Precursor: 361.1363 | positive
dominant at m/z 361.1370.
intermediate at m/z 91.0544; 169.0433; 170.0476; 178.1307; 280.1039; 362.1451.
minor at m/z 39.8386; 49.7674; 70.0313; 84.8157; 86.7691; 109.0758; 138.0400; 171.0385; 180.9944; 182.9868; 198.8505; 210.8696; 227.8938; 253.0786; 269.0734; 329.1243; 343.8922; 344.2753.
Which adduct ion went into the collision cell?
[M+H]+
Elemental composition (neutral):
C19H18F2N2O3
Interpreted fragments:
253.0786 C12H11F2N2O2+; 170.0476 C10H6N2O+; 91.0544 C7H7+
Predicted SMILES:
O=C(c1cccc(N2CCOC2=O)c1)N(Cc1ccccc1)CC(F)F
Which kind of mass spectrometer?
Bruker timsTOF Pro 2
Energy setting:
20 eV
CCS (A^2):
190.7
